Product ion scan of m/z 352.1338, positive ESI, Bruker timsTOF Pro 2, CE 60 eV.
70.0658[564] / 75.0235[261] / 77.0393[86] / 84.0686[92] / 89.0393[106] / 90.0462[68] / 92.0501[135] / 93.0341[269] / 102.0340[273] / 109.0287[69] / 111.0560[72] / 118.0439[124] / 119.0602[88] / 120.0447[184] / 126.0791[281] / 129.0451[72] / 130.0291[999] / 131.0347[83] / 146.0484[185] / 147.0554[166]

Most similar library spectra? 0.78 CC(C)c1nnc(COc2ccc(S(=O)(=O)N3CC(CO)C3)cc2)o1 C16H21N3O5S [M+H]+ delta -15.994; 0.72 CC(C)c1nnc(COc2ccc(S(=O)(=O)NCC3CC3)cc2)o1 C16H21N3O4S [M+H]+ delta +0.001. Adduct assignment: [M+H]+. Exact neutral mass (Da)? 351.1253. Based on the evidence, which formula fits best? C16H21N3O4S. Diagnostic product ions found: 77.0393 = phenyl; 70.0658 = pyrrolinium (proline/pyrrolidine immonium). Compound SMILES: CC(C)c1nnc(COc2ccc(S(=O)(=O)N3CCCC3)cc2)o1.
